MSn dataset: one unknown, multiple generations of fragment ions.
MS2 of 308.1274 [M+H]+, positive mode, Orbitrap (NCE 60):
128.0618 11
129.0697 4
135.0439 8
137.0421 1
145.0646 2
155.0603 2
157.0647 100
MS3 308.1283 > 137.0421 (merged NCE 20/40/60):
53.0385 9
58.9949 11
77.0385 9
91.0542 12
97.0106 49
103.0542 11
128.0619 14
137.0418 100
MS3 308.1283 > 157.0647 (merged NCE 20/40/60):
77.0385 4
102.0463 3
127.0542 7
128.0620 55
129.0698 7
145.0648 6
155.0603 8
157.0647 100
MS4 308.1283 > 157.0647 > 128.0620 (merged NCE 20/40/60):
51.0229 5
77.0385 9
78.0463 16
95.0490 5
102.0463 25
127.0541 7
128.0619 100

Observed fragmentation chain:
C19H18NO3+ -(C8H9NO2)-> C11H9O+ -(CHO)-> C10H8+
Formula: C19H17NO3. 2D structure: c1occc1-c1ccc(CNC(=O)c2ccc(OC)cc2)cc1. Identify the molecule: N-(4-(furan-3-yl)benzyl)-4-methoxybenzamide.
